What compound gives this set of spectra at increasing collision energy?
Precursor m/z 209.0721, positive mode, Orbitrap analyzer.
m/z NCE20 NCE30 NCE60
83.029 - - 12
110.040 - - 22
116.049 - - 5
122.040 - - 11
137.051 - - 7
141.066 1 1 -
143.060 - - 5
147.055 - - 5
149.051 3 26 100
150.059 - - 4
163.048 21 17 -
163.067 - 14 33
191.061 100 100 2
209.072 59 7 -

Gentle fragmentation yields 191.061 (C10H8FN2O+) as the main ion, while stronger fragmentation makes 149.051 (C8H6FN2+) the main ion.
adduct: [M+H]+
fragments: 191.061 C10H8FN2O+; 163.067 C9H8FN2+; 149.051 C8H6FN2+
formula: C10H9FN2O2
smiles: C(CC(=O)O)c1nc2c(F)cccc2[nH]1
